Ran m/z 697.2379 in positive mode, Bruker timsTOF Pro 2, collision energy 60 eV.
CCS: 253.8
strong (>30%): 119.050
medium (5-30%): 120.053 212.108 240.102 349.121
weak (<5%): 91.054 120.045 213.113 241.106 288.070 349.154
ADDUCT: [2M+H]+
NEUTRAL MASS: 348.1144
PRECURSOR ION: C34H41N4O8S2+
FRAGMENTS: 240.102 C15H14NO2+, 212.108 C14H14NO+, 120.045 C7H6NO+, 119.050 C8H7O+, 91.054 C7H7+
FORMULA: C17H20N2O4S
RDBE: 9
GROUPS: amide; methoxy; sulfonamide; benzene ring
SMILES: COc1ccc(NC(=O)c2cccc(C)c2)cc1S(=O)(=O)N(C)C
